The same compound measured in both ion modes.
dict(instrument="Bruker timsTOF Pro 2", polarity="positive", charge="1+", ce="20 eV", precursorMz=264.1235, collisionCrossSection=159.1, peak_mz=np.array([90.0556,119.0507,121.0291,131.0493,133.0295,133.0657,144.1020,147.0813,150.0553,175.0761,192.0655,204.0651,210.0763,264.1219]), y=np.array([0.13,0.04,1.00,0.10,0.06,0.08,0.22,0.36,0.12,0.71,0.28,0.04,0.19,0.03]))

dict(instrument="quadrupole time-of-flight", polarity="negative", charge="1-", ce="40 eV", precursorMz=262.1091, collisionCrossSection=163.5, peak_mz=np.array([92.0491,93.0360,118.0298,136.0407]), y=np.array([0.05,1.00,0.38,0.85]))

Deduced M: 263.1162 from 264.1235 as [M+H]+, 263.1164 from 262.1091 as [M-H]-.
Question: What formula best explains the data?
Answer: C14H17NO4
Question: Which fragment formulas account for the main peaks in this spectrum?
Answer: from the [M+H]+ precursor, 210.0763 C10H12NO4+; 192.0655 C10H10NO3+; 175.0761 C11H11O2+; 147.0813 C10H11O+; 121.0291 C7H5O2+
Question: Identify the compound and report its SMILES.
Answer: O=C(O)CCNC(=O)c1ccccc1OCC1CC1
